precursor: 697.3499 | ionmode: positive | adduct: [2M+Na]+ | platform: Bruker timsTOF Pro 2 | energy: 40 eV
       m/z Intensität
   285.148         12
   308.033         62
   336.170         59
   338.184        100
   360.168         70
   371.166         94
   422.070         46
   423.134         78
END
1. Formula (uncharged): C20H23N3O2
2. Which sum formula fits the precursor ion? C40H46N6NaO4+
3. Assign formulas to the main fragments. 360.168 C20H23N3NaO2+, 336.170 C20H22N3O2+
